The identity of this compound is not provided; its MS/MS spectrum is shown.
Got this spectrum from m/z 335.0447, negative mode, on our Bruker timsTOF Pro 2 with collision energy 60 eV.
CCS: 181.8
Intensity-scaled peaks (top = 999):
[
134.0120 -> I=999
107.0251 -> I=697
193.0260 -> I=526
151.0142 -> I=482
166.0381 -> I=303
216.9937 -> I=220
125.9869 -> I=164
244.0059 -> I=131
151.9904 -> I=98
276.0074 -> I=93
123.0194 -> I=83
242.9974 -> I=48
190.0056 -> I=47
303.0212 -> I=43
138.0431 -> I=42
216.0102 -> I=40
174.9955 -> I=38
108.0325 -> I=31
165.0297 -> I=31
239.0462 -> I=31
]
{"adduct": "[M-H]-", "formula": "C15H13ClN2O5", "smiles": "COC(=O)c1c[nH]c(=O)c(NC(=O)c2ccc(Cl)c(OC)c2)c1"}
